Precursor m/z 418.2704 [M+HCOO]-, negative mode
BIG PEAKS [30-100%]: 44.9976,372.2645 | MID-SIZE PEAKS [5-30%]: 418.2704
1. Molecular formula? C22H35N3O2
2. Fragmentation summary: 372.2645 C22H34N3O2-
3. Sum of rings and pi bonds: 7
4. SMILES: C1CCCCC(NC(=O)CC2CCN(C(=O)c3[nH]c(C)c(C)c3C)CC2)C1
5. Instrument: Orbitrap ID-X
6. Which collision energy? NCE 15%
